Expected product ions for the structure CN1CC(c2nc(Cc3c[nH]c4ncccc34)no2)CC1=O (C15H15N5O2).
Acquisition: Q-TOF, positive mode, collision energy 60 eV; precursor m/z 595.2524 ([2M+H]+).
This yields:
INTENSE (> 30 %) | 131.0610 [C8H7N2+]
MODERATE (5–30 %) | 99.0637, 173.0824 [C9H9N4+], 98.0603 [C5H8NO+]
Collision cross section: 224.2
